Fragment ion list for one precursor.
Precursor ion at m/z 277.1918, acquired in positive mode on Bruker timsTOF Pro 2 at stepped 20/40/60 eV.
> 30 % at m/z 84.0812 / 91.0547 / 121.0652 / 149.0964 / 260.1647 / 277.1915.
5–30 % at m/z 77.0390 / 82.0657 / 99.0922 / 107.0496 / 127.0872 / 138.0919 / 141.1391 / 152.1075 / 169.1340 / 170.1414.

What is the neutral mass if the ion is [M+H]+? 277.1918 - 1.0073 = 276.1845 Da.
Against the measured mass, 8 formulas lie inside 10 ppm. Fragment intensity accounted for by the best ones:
C13H25FN2O3 -1.4 ppm, 37%
C16H24N2O2 +2.7 ppm, 100%
C11H25ClN6 +5.8 ppm, 37%
C9H21FN8O +8.3 ppm, 59%
C13H28N2O2S -9.5 ppm, 37%
Most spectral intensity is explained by C16H24N2O2; it sits at +2.7 ppm with RDBE 6.
Fragment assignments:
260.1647 C16H22NO2+, loss of ammonia (H3N)
149.0964 C10H13O+, loss of C6H12N2O
121.0652 C8H9O+, loss of C8H16N2O
91.0547 C7H7+, loss of C9H18N2O2
84.0812 C5H10N+, loss of C11H15NO2; tetrahydropyridinium (piperidine type)
Each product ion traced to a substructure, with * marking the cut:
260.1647 *C1CCCN(C(=O)C(CC)Oc2ccccc2C)C1
149.0964 *C(CC)Oc1ccccc1C
121.0652 *C(*)Oc1ccccc1C
91.0547 *c1ccccc1C
Pretty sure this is CCC(Oc1ccccc1C)C(=O)N1CCCC(N)C1 - formula checks out as C16H24N2O2.
